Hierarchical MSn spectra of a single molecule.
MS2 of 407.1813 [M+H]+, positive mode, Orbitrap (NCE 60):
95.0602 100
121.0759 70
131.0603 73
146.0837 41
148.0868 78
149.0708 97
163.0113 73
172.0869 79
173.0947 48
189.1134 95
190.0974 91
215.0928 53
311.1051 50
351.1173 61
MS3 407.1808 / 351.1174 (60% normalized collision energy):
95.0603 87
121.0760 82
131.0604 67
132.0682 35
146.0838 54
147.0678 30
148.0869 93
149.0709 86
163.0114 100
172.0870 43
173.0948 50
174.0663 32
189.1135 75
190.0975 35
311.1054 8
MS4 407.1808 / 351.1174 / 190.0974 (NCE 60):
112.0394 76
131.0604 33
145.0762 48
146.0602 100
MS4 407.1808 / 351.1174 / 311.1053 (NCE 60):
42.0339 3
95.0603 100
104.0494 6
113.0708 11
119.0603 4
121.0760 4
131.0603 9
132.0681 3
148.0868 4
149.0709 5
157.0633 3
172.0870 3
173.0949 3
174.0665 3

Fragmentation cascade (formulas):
C19H22F3N6O+, minus C4H8 gives C15H14F3N6O+, minus F2H2 gives C15H12FN6O+
Formula	C19H21F3N6O
Smiles	Cc1cc(C)n(-c2ccc(NC(=O)c3cnn(C(C)(C)C)c3C(F)(F)F)cn2)n1
